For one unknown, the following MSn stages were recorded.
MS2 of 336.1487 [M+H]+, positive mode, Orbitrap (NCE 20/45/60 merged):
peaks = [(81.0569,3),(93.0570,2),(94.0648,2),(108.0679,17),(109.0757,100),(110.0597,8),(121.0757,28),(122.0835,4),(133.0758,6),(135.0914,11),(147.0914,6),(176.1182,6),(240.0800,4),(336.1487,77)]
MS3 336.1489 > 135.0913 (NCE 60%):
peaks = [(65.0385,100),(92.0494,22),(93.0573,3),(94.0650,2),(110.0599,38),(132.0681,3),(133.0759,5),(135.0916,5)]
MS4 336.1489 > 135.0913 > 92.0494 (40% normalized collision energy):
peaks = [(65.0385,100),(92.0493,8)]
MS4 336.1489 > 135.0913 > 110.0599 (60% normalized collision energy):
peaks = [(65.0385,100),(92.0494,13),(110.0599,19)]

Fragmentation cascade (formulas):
C15H22N5O2S+ -(C7H11N3O2S)-> C8H11N2+ -(C2H5N)-> C6H6N+
- Molecular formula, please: C15H21N5O2S
- Suggested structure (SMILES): Cc1ccnc(N2CCN(S(=O)(=O)c3c(C)cnn3C)CC2)c1
